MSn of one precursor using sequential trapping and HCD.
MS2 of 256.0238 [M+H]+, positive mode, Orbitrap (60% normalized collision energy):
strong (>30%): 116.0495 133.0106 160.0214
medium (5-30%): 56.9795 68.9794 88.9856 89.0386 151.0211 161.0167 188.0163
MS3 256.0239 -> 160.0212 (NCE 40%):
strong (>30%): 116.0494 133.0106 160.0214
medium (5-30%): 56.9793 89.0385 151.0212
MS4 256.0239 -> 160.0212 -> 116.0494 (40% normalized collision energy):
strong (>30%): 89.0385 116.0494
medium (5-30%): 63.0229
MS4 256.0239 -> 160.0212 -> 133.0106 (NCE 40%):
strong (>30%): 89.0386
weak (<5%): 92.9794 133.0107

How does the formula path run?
C11H8F2NO2S+ -(C2H2F2O2)-> C9H6NS+ -(CS)-> C8H6N+
C11H8F2NO2S+ -(C2H2F2O2)-> C9H6NS+ -(CHN)-> C8H5S+
Q: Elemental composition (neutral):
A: C11H7F2NO2S
Q: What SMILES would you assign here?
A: O=C(O)c1sc(-c2ccccc2)nc1C(F)F
Q: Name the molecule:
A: 4-(difluoromethyl)-2-phenyl-1,3-thiazole-5-carboxylic acid
